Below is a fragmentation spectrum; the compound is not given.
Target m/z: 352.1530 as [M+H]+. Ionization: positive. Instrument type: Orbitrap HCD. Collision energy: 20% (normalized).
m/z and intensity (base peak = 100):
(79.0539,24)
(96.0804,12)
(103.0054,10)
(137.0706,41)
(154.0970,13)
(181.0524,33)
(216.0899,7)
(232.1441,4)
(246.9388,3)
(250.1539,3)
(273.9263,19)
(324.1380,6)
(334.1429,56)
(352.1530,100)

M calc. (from [M+H]+): 352.1530 - 1.0073 = 351.1457 Da
31 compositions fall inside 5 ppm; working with C16H22ClN5O2 (-1.4 ppm; RDBE 8).
How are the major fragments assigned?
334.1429 C16H21ClN5O+, loss of water (H2O)
181.0524 C9H10ClN2+, loss of C7H13N3O2
154.0970 C7H12N3O+, loss of C9H11ClN2O
137.0706 C7H9N2O+, loss of C9H14ClN3O
79.0539 C6H7+, loss of C10H16ClN5O2
Rough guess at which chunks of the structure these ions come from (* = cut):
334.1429 *C1CC(Cn2cc(Cl)cn2)CC1NC(=O)Cc1cc(C)nn1C
181.0524 *C1CC(Cn2cc(Cl)cn2)CC1*
154.0970 *NC(=O)Cc1cc(C)nn1C
137.0706 *C(=O)Cc1cc(C)nn1C
Match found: C16H22ClN5O2 / Cc1cc(CC(=O)NC2CC(Cn3cc(Cl)cn3)CC2O)n(C)n1
